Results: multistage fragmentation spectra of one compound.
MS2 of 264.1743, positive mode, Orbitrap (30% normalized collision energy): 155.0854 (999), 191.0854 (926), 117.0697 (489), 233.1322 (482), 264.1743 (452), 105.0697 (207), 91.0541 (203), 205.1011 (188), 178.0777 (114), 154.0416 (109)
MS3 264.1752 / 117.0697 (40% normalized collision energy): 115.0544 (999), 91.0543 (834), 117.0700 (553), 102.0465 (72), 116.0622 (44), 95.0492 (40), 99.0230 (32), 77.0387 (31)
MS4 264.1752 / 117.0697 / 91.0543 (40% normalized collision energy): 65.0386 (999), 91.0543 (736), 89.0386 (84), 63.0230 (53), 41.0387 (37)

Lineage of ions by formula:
C19H22N+, minus C10H13N gives C9H9+, minus C2H2 gives C7H7+
Adduct	[M+H]+
Formula	C19H21N
Class	Dibenzocycloheptenes
Name	protriptyline
Smiles	CNCCCC1c2ccccc2C=Cc2ccccc21
